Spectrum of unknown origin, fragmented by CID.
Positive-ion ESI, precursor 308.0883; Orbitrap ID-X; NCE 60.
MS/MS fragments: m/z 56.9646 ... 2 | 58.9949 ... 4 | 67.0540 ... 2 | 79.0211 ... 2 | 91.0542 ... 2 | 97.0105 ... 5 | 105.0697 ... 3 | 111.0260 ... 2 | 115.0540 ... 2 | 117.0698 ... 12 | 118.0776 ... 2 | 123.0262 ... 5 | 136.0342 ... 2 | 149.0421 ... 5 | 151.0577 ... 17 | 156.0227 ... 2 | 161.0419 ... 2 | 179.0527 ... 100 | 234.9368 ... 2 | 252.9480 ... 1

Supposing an [M+H]+ ion, M works out to 308.0883 - 1.0073 = 307.0810 Da.
We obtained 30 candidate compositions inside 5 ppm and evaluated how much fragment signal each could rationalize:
C14H17N3OS2 -0.9 ppm, 97%
C12H19FNO3PS +1.0 ppm, 97%
C11H15F2N3O3S +2.6 ppm, 97%
Candidate C14H17N3OS2 preferred (-0.9 ppm, RDBE 8); candidates such as C11H15F2N3O3S achieve the same coverage only with more heteroatom kinds.
Fragment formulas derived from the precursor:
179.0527 C10H11OS+, loss of C4H7N3S
151.0577 C9H11S+, loss of C5H7N3OS
149.0421 C9H9S+, loss of C5H9N3OS
123.0262 C7H7S+, loss of C7H11N3OS
97.0105 C5H5S+, loss of C9H13N3OS
Observed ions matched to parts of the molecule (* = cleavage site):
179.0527 *C(=O)c1csc2c1CCC(C)C2
151.0577 *c1csc2c1CCC(C)C2
149.0421 *c1csc2c1CCC(C)C2
Which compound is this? N-(5-ethyl-1,3,4-thiadiazol-2-yl)-6-methyl-4,5,6,7-tetrahydro-1-benzothiophene-3-carboxamide, C14H17N3OS2, SMILES CCc1nnc(NC(=O)c2csc3c2CCC(C)C3)s1.
Heads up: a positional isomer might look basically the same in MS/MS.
